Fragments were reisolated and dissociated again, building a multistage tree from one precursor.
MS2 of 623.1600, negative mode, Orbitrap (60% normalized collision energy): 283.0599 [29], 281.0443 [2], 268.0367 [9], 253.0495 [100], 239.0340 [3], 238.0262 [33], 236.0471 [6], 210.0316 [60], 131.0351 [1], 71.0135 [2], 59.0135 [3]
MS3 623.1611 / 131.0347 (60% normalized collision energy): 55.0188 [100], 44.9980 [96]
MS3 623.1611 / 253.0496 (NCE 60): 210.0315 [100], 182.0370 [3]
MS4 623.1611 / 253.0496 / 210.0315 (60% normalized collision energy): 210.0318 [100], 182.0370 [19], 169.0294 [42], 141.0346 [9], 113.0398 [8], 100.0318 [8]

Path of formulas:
C28H31O16-, minus C23H24O12 gives C5H7O4-
C28H31O16-, minus C13H22O12 gives C15H9O4-, minus C2H3O gives C13H6O3-
Which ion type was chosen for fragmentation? [M+HCOO]-. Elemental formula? C27H30O14. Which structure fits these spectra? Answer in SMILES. COc1c(CO)c(OC2OC(COC3OCC(O)C(O)C3O)C(O)C(O)C2O)cc2c1C(=O)c1ccccc1C2=O. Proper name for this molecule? damnacanthol-3-O-beta-primeveroside. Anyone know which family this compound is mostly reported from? Rubiaceae.
